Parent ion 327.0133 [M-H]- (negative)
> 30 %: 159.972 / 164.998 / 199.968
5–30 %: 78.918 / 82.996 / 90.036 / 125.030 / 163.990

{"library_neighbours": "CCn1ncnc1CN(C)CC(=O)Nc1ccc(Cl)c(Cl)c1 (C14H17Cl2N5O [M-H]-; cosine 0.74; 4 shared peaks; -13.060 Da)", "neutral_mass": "328.0204", "candidate_formulas": "C17H9FO4S (+0.1 ppm), C14H14Cl2N2OS (+0.6 ppm), C11H9ClN4O6 (-1.5 ppm), C18H5FN4S (-4.0 ppm), C9H14ClN2O7P (-6.5 ppm); 109 CHNOPSFCl formulas within 10 ppm", "formula": "C14H14Cl2N2OS", "precursor_ion": "C14H13Cl2N2OS-", "fragments": "199.968 C8H4Cl2NO-; 163.990 C8H3ClNO-; 159.972 C6H4Cl2N-; 125.030 C6H7NS-; 90.036 C6H4N-", "groups": "amide, tertiary amine, benzene ring, thiophene, aryl chloride", "smiles": "CN(CC(=O)Nc1cc(Cl)cc(Cl)c1)Cc1cccs1", "instrument": "Bruker timsTOF Pro 2", "collision_energy": "60 eV", "ccs": "177.4"}
